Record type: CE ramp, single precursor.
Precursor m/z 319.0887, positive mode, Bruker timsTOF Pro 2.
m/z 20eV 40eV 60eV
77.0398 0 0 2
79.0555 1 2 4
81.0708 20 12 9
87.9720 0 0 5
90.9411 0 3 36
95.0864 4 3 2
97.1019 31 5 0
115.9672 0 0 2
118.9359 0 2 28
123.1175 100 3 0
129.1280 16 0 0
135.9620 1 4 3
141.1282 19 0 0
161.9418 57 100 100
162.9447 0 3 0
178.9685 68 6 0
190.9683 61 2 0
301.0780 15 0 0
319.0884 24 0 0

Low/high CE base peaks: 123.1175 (C9H15+) / 161.9418 (C4HClNO2S+).
- What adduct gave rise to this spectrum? [M+H]+
- What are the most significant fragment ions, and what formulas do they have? 301.0780 C13H18ClN2O2S+, 190.9683 C5H4ClN2O2S+, 178.9685 C4H4ClN2O2S+, 161.9418 C4HClNO2S+, 141.1282 C9H17O+, 129.1280 C8H17O+, 123.1175 C9H15+, 118.9359 C3ClOS+
- Give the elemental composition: C13H19ClN2O3S
- Suggested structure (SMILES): CC(C)(C)C1OCCC1CNC(=O)c1snc(O)c1Cl
- Annotated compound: N-{[(2S,3R)-2-tert-butyloxolan-3-yl]methyl}-4-chloro-3-hydroxy-1,2-thiazole-5-carboxamide
